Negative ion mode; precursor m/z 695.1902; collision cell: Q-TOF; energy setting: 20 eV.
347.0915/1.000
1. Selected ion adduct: [2M-H]-
2. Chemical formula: C16H17ClN4O3
3. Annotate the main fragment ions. 347.0915 C16H16ClN4O3-
4. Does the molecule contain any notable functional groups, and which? amide; aniline nitrogen; benzene ring; pyrrolidine; pyrimidine; aryl chloride
5. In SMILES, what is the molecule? c1cc(=O)[nH]c(=O)n1CC(=O)NC1CCN(c2cccc(Cl)c2)C1
